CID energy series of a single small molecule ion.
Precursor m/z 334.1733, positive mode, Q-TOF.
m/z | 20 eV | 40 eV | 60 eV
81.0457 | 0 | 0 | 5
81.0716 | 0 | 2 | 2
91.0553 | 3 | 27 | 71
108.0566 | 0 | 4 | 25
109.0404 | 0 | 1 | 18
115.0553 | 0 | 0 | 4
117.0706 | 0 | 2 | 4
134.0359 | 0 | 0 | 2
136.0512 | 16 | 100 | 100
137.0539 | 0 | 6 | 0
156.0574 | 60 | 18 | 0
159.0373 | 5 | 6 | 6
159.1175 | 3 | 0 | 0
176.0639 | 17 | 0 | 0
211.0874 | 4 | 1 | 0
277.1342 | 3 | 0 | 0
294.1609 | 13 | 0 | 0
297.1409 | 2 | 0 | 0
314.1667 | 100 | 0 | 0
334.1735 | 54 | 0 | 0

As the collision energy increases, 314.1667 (C18H21FN3O+) gives way to 136.0512 (C6H6N3O+) as the dominant ion.
Adduct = [M+H]+
Formula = C18H21F2N3O
Smiles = Cn1ncc(C(=O)NC2CCCC2Cc2ccccc2)c1C(F)F
Name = N-(2-benzylcyclopentyl)-5-(difluoromethyl)-1-methyl-1H-pyrazole-4-carboxamide
